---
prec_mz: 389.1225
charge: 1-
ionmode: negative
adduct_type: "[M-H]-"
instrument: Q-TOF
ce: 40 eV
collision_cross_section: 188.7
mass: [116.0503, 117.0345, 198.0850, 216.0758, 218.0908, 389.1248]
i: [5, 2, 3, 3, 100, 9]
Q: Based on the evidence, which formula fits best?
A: C19H17F3N4O2
Q: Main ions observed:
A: 218.0908 C9H11F3N3-; 216.0758 C9H9F3N3-; 116.0503 C8H6N-
Q: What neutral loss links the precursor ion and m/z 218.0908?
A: C10H5NO2
Q: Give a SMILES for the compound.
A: c1(-c2ncoc2C(=O)N2CCCC(c3ncc(C(F)(F)F)[nH]3)C2)ccccc1
